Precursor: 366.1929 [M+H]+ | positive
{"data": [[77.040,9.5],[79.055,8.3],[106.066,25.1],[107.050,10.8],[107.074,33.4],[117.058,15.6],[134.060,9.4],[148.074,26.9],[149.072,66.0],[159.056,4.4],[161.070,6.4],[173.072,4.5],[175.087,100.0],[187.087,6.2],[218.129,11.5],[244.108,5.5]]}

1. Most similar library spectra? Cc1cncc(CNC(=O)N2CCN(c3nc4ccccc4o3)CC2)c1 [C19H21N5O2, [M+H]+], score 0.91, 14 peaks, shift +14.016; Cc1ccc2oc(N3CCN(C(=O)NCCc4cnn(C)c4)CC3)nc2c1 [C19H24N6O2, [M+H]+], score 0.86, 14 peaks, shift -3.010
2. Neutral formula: C20H23N5O2
3. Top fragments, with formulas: 175.087 C10H11N2O+, 149.072 C8H9N2O+, 107.074 C7H9N+
4. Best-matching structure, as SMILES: Cc1cncc(CNC(=O)N2CCN(c3nc4cc(C)ccc4o3)CC2)c1
5. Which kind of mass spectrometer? Bruker timsTOF Pro 2
6. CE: 60 eV
7. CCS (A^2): 180.4
